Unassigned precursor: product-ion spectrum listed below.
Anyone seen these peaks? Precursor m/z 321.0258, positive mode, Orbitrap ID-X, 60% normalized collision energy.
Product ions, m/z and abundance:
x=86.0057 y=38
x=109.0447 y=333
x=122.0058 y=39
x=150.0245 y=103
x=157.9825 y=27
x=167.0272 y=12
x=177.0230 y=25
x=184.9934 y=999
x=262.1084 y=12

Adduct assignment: [M+H]+
Monoisotopic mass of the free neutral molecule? 320.0186
Identify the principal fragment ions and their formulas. 184.9934 C7H6ClN2S+; 150.0245 C7H6N2S+; 109.0447 C7H6F+
What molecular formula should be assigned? C15H10ClFN2OS
Total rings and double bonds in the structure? 11
Proposed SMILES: c1(F)ccc(CC(=O)Nc2nc3c(Cl)cccc3s2)cc1
